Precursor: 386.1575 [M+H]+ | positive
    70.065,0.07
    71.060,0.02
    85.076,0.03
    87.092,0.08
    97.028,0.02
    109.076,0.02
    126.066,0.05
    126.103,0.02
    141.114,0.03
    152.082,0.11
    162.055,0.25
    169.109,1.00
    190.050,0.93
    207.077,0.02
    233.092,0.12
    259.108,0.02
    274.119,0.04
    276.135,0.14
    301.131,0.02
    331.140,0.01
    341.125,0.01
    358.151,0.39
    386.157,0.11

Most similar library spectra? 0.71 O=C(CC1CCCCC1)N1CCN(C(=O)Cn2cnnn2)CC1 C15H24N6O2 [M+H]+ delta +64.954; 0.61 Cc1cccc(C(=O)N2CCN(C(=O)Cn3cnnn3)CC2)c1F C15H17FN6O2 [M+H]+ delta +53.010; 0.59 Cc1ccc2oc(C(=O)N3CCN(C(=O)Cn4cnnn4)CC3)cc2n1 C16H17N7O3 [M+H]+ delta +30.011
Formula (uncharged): C17H19N7O4
Tentative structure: O=C(Cn1cnnn1)N1CCN(C(=O)Cc2nc(-c3ccco3)oc2C)CC1
Instrument: Orbitrap ID-X
Collision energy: NCE 20%
